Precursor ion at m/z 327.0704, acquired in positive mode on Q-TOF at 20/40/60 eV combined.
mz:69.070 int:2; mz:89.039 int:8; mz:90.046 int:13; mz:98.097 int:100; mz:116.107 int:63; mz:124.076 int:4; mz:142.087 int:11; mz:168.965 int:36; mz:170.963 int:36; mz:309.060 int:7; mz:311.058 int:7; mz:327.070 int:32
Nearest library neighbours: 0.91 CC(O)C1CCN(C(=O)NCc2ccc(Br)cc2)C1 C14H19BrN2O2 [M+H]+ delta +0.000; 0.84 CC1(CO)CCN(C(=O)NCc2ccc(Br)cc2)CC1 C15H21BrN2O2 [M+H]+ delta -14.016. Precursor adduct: [M+H]+. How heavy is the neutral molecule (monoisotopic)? 326.0630. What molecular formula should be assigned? C14H19BrN2O2. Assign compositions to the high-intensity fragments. 309.060 C14H18BrN2O+, 168.965 C7H6Br+, 142.087 C7H12NO2+, 124.076 C7H10NO+, 116.107 C6H14NO+, 98.097 C6H12N+, 90.046 C7H6+, 89.039 C7H5+. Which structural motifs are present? alcohol, urea, benzene ring, piperidine, aryl bromide. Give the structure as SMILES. CC1CCN(C(=O)NCc2ccc(Br)cc2)CC1O.
